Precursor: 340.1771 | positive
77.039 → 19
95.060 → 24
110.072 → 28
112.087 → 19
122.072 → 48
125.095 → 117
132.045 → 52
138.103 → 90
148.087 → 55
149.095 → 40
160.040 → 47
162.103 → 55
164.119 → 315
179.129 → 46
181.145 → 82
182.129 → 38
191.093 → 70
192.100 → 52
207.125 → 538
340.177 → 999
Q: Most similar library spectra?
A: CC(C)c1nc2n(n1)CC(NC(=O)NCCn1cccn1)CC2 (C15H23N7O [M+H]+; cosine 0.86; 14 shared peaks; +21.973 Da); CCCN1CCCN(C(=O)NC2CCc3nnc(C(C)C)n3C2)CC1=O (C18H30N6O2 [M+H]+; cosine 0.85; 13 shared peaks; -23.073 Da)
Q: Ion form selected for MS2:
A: [M+H]+
Q: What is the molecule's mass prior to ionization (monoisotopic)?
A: 339.1695
Q: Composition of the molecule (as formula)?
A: C18H21N5O2
Q: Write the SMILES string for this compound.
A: CC(C)c1nnc2n1CC(NC(=O)Cc1noc3ccccc13)CC2
Q: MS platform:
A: Bruker timsTOF Pro 2
Q: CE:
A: 20/40/60 eV combined
Q: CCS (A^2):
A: 178.6
